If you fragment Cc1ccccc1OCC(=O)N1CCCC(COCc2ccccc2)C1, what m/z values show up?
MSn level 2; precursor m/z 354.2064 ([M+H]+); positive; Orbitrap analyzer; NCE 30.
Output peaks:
91.0536	100
98.0958	3
111.0673	3
114.0907	9
116.1063	19
126.0907	5
127.0985	4
128.1063	7
141.1141	3
156.1013	4
157.1091	4
211.1113	5
354.2058	13
